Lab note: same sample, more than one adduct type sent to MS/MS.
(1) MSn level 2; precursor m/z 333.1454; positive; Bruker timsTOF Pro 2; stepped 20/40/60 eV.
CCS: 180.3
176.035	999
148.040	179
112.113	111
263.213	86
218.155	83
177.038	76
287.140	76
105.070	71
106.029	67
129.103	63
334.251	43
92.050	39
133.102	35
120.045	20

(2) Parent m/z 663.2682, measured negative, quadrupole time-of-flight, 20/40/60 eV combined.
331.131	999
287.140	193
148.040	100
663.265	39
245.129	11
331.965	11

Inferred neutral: 332.1381 from 333.1454 as [M+H]+, 332.1377 from 663.2682 as [2M-H]-
Formula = C17H20N2O5
Fragments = from the [M+H]+ precursor, 287.140 C16H19N2O3+, 218.155 C14H20NO+, 176.035 C9H6NO3+, 148.040 C8H6NO2+, 112.113 C7H14N+
Smiles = CC1CCC(NC(=O)c2ccc3c(c2)NC(=O)CO3)(C(=O)O)CC1
